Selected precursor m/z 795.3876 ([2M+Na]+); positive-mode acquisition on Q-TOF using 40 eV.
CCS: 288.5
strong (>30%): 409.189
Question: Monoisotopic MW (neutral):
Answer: 386.1994
Question: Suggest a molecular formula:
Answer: C25H26N2O2
Question: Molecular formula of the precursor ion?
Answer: C50H52N4NaO4+
Question: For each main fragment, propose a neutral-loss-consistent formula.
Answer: 409.189 C25H26N2NaO2+
